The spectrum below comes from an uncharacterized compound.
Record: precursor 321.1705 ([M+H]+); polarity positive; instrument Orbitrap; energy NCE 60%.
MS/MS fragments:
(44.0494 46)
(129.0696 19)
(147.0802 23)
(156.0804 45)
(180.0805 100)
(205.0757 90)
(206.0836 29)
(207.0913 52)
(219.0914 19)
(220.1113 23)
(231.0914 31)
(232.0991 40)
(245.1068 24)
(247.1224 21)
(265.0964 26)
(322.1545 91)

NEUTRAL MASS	320.1637
PRECURSOR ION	C19H21N4O+
FRAGMENTS	207.0913 C14H11N2+; 205.0757 C14H9N2+; 44.0494 C2H6N+
FORMULA	C19H20N4O
RDBE	12
CLASS	Phenylpiperidines
GROUPS	amide, secondary amine, benzene ring, piperidine, pyrazole
SMILES	NC(=O)c1cccc2cn(-c3ccc(C4CCCNC4)cc3)nc12
NAME	Niraparib
